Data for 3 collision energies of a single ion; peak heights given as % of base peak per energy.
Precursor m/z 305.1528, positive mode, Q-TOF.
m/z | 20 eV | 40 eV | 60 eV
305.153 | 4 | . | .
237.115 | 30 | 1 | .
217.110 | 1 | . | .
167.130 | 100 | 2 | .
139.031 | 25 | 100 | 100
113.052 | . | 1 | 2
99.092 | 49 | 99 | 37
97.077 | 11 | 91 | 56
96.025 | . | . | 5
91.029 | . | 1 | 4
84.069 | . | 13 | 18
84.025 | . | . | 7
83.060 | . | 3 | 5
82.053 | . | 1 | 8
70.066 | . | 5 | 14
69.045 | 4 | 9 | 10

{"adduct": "[M+H]+", "fragments": "237.115 C11H14FN4O+; 139.031 C6H4FN2O+; 99.092 C5H11N2+; 97.077 C5H9N2+; 84.069 C4H8N2+; 70.066 C4H8N+; 69.045 C3H5N2+", "formula": "C14H17FN6O", "smiles": "CN1CCN(C(=O)Nc2ccncc2F)CC1c1ncc[nH]1"}
